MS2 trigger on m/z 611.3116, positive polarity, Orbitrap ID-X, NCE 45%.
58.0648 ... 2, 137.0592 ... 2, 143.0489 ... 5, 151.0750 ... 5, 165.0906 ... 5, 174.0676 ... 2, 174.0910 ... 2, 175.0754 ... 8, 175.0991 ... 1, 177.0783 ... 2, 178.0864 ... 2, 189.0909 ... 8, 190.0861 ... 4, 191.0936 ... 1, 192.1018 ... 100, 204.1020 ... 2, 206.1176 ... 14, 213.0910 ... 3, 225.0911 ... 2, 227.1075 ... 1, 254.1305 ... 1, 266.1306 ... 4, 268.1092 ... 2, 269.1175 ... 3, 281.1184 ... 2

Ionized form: [M+H]+. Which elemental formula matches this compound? C37H42N2O6. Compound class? Benzylisoquinolines. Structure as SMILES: COc1cc2c(cc1O)C(Cc1ccc(O)c(Oc3ccc(CC4c5cc(OC)c(OC)cc5CCN4C)cc3)c1)N(C)CC2. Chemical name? Daurisoline. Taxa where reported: Menispermum dauricum, Huberantha nitidissima.
